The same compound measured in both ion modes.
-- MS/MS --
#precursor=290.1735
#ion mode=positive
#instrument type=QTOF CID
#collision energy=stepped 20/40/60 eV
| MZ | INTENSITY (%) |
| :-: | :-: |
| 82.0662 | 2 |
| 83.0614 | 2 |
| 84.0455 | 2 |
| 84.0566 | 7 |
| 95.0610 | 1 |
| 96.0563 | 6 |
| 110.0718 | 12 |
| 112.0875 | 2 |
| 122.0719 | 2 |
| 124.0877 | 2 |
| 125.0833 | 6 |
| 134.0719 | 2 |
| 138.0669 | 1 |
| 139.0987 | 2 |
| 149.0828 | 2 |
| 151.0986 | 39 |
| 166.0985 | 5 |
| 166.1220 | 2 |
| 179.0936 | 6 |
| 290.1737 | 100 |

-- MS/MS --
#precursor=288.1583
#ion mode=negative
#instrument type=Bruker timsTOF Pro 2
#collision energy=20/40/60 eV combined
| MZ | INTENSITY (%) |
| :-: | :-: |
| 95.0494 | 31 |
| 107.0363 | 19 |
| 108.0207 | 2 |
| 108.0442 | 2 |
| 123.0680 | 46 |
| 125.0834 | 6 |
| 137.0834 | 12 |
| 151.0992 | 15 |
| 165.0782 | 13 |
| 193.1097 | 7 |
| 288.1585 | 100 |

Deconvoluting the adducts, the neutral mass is 289.1662 from 290.1735 as [M+H]+, 289.1656 from 288.1583 as [M-H]-.
Formula: C13H19N7O
Fragments: from the [M-H]- precursor, 165.0782 C7H9N4O-; 151.0992 C7H11N4-; 137.0834 C6H9N4-; 123.0680 C5H7N4-; 107.0363 C4H3N4-
Smiles: CCn1cc(NC(=O)C2Cn3c(C)nnc3CN2C)cn1
